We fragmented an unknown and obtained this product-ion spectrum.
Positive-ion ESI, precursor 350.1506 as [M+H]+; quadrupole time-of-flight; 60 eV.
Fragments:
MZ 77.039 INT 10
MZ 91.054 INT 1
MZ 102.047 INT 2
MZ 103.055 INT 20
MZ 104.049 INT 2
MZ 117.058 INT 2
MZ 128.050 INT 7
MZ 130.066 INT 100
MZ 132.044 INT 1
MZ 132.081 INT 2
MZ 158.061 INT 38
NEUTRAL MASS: 349.1426
PRECURSOR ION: C20H20N3O3+
FRAGMENTS: 158.061 C10H8NO+, 130.066 C9H8N+, 128.050 C9H6N+, 103.055 C8H7+, 77.039 C6H5+
DIAGNOSTIC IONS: 77.039 = phenyl
FORMULA: C20H19N3O3
RDBE: 13
GROUPS: amide; carbamate; benzene ring; indole
NAME: 1-methyl-N-{4-[(2-oxo-1,3-oxazolidin-3-yl)methyl]phenyl}-1H-indole-4-carboxamide
SMILES: Cn1ccc2c(C(=O)Nc3ccc(CN4CCOC4=O)cc3)cccc21
